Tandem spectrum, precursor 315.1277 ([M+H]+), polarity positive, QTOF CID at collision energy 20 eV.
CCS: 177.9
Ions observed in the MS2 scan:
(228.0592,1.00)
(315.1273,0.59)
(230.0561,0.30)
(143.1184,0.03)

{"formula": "C15H20ClFN2O2", "rdbe": "6", "smiles": "CCNC(=O)CCN1CCOC(c2ccc(F)c(Cl)c2)C1"}
